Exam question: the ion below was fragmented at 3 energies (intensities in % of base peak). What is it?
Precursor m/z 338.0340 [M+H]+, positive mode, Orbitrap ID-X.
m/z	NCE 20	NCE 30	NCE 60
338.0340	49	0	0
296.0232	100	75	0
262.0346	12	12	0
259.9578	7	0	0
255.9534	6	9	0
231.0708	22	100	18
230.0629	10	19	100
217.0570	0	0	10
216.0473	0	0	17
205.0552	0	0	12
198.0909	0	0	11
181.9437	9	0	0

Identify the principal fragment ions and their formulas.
296.0232 C13H14NOS3+
From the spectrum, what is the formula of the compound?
C15H15NO2S3
Which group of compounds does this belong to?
Anisoles
2D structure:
s1sc2c(c1=S)-c1ccc(OC)cc1N(C(C)=O)C2(C)C
